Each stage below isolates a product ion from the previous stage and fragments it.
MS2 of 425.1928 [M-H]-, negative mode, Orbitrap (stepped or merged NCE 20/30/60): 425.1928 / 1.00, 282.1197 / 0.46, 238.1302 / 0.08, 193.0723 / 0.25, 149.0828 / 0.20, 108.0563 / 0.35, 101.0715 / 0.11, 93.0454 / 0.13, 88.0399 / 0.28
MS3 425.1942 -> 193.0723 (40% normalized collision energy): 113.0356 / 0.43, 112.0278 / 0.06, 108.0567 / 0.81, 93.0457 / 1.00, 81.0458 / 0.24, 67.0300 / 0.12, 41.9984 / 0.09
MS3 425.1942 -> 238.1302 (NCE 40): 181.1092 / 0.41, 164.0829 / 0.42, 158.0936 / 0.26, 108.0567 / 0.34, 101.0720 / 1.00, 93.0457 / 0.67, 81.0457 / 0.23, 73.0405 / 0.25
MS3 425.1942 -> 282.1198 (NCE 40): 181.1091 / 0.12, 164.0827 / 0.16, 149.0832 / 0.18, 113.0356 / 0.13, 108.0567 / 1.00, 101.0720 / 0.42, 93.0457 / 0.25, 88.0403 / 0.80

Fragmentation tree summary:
C21H25N6O4- -(C13H16N2O2)-> C8H9N4O2-
C21H25N6O4- -(C11H9NO2)-> C10H16N5O2-
C21H25N6O4- -(C10H9N)-> C11H16N5O4-
Formula: C21H26N6O4
Smiles: Cc1[nH]c2ccccc2c1CC(NC(=O)C(N)Cc1cnc[nH]1)C(=O)NC(C)C(=O)O
Name: His-[D-2-ME-Trp]-Ala
